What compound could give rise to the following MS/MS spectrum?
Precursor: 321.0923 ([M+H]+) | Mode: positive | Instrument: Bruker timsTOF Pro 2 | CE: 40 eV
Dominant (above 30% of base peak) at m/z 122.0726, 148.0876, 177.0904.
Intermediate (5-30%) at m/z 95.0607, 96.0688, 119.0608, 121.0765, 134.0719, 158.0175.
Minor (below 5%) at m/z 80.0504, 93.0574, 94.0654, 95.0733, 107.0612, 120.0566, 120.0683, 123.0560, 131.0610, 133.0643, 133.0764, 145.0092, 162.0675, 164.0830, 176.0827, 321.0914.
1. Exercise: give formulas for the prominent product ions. 176.0827 C9H10N3O+; 158.0175 C7H6ClFN+; 96.0688 C5H8N2+; 95.0607 C5H7N2+
2. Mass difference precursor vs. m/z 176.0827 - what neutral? C6H5ClFN
3. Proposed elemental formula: C15H14ClFN4O
4. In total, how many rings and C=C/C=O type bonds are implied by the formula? 10
5. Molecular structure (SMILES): Cc1c(-c2cc(CNc3c(F)cccc3Cl)on2)cnn1C
